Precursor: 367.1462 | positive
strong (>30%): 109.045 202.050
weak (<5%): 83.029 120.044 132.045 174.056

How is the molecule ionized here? [M+H]+
Formula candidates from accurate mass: C13H26N4O4S2 (-1.7 ppm), C21H19FN2O3 (+2.6 ppm), C11H26ClF2N4O3P (-2.7 ppm), C16H28ClO5P (+7.2 ppm), C17H15FN8O (+9.9 ppm); 95 CHNOPSFCl formulas within 10 ppm
Formula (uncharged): C21H19FN2O3
Annotate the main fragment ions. 202.050 C11H8NO3+, 132.045 C8H6NO+, 109.045 C7H6F+
Do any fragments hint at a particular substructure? 109.045 = fluorobenzyl
Which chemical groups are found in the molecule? amide, imide, benzene ring, aryl fluoride
Best-matching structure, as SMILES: C=CCN(Cc1ccccc1F)C(=O)c1ccc(N2C(=O)CCC2=O)cc1
MS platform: Bruker timsTOF Pro 2
Collision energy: 40 eV
CCS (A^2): 189.3
